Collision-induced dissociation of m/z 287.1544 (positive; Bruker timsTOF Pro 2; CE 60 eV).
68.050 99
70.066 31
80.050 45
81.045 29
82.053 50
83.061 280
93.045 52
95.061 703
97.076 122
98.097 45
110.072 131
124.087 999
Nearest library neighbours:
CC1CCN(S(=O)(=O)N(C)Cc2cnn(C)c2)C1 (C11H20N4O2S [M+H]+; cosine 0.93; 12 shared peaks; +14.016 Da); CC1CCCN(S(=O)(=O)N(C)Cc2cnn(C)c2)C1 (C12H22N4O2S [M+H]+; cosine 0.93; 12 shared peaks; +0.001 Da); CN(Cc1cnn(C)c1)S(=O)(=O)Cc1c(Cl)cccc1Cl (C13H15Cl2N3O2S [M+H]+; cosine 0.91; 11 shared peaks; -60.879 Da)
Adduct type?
[M+H]+
Neutral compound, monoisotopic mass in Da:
286.1463
Which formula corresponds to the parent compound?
C12H22N4O2S
Assign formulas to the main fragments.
124.087 C6H10N3+; 110.072 C5H8N3+; 97.076 C5H9N2+; 95.061 C5H7N2+; 83.061 C4H7N2+
Detected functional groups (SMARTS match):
sulfonamide, pyrazole
Molecular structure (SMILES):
CN(Cc1cnn(C)c1)S(=O)(=O)N1CCCCCC1
